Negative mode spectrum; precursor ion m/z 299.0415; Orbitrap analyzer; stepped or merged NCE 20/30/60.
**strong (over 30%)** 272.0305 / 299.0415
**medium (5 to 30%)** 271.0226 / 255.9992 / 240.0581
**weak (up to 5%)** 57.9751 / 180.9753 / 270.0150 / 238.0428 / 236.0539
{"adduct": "[M-H]-", "neutral_mass": "300.0488", "fragments": "272.0305 C15H11ClNS-, 271.0226 C15H10ClNS-, 270.0150 C15H9ClNS-, 255.9992 C14H7ClNS-, 240.0581 C15H11ClN-, 238.0428 C15H9ClN-, 180.9753 C8H4ClNS-, 57.9751 CNS-", "neutral_losses": "CHN (hydrogen cyanide) to 272.0305", "formula": "C16H13ClN2S", "rdbe": "11", "name": "7-chloro-5-(2-methylphenyl)-1,3-dihydro-2H-1,4-benzodiazepine-2-thione", "smiles": "Cc1ccccc1C1=NCC(=S)Nc2ccc(Cl)cc21"}
